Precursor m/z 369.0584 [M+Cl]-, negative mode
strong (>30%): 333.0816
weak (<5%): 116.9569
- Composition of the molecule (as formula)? C18H14N4OS
- Losses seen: ClH (hydrogen chloride) to 333.0816
- What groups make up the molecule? amide; benzene ring; pyrazole; thiazole
- Canonical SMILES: c1cc(-c2nc3ccccc3s2)ccc1NC(=O)c1ccnn1C
- Instrument: Orbitrap ID-X
- CE: 20% (normalized)
